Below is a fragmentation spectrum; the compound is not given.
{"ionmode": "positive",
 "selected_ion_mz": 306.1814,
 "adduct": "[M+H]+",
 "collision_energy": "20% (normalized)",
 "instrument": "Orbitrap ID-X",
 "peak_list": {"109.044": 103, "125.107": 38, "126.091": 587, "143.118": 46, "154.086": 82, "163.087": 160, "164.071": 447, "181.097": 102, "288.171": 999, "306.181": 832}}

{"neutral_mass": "305.1739", "fragments": "288.171 C16H22N3O2+, 181.097 C9H13N2O2+, 164.071 C9H10NO2+, 163.087 C9H11N2O+, 154.086 C8H12NO2+, 143.118 C7H15N2O+, 126.091 C7H12NO+, 125.107 C7H13N2+", "neutral_losses": "H2O (water) to 288.171", "formula": "C16H23N3O3", "groups": "amide; lactam; pyridine", "smiles": "CCOc1cccc(CC(=O)NC2CCC(=O)NC2(C)C)n1"}
